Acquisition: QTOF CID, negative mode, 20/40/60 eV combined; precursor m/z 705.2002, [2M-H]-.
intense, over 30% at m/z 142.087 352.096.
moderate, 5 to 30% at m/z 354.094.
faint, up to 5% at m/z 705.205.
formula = C17H20ClNO5
fragments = 352.096 C17H19ClNO5-, 142.087 C7H12NO2-
smiles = c1(Cl)cc(CC(=O)N2CC(C(=O)O)CCC2C)cc2c1OCCO2
